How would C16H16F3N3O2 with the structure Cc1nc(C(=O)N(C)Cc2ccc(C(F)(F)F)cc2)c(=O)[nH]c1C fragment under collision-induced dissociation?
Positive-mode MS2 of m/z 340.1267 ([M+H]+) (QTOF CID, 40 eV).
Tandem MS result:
MINOR (below 5%): 190.0844 [C9H11F3N+], 82.0290, 281.0894, 146.0972, 148.1117, 136.0873 [C7H10N3+]
MODERATE (5-30%): 151.0511 [C7H7N2O2+], 176.1071, 95.0607 [C5H7N2+], 109.0448 [C7H6F+], 164.0823 [C8H10N3O+]
MAJOR (above 30% of base peak): 159.0420 [C8H6F3+], 123.0556 [C6H7N2O+]
